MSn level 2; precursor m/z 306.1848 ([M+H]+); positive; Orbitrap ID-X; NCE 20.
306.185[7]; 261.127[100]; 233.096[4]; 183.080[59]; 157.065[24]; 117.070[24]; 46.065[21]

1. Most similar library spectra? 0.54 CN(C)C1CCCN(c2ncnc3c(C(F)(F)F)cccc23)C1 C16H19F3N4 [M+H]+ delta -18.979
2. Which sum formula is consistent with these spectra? C21H23NO
3. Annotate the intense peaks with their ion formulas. 261.127 C19H17O+; 183.080 C13H11O+; 157.065 C11H9O+; 117.070 C9H9+; 46.065 C2H8N+
4. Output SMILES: CN(C)C(CCOc1cccc2ccccc12)c1ccccc1
5. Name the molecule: Dapoxetine
